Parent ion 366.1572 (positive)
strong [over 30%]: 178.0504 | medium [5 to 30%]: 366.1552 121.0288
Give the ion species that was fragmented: [M+H]+
Formula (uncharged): C19H19N5O3
Label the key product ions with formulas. 178.0504 C9H8NO3+; 121.0288 C7H5O2+
Precursor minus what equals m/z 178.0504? C10H12N4
Count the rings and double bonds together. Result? 13
What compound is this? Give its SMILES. CCc1n[nH]c(-c2ccccc2NC(=O)c2ccc(OCC(N)=O)cc2)n1
Instrument: Bruker timsTOF Pro 2
CE: 20 eV
Collision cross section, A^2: 193.7
